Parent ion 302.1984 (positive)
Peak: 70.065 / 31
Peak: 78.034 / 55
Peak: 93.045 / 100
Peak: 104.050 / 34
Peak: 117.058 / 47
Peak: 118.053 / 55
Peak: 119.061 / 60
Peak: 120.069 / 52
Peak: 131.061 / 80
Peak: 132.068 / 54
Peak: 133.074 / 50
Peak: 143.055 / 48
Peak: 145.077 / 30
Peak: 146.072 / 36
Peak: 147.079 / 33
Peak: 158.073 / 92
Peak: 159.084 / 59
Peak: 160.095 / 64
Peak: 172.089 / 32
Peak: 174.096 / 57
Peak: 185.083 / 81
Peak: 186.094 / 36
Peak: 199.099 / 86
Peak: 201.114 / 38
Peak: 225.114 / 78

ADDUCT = [M+H]+
FORMULA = C16H23N5O
FRAGMENTS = 225.114 C13H13N4+; 199.099 C11H11N4+; 185.083 C10H9N4+; 158.073 C9H8N3+; 131.061 C8H7N2+; 119.061 C7H7N2+; 93.045 C5H5N2+; 78.034 C5H4N+
SMILES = c1ccc(-n2cc(C)cn2)nc1N1CCN(CCO)C(C)C1
INSTRUMENT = Bruker timsTOF Pro 2
COLLISION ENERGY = 60 eV
CCS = 167.1
